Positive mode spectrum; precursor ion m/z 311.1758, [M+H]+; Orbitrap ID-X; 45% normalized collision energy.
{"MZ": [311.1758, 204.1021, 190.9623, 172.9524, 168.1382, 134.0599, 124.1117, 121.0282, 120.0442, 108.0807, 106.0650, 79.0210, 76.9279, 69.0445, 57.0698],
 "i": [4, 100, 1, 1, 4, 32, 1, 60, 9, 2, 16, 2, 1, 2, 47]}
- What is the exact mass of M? 310.1681
- Precursor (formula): C19H23N2O2+
- Which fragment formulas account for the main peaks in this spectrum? 204.1021 C12H14NO2+; 134.0599 C8H8NO+; 57.0698 C4H9+
- Top-ranked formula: C19H22N2O2
- Hydrogen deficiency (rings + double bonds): 10
- Structural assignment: CN(C(=O)c1ccc(NC(=O)C(C)(C)C)cc1)c1ccccc1
